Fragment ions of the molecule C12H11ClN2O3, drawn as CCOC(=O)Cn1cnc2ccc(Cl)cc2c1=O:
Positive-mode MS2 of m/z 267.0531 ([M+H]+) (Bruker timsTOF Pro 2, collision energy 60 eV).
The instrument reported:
{90.034, 68}, {99.000, 59}, {111.000, 46}, {126.011, 85}, {135.996, 58}, {138.011, 38}, {154.006, 35}, {163.006, 33} <C8H4ClN2+>, {163.991, 47} <C8H3ClNO+>, {181.017, 100} <C8H6ClN2O+>
CCS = 158.4
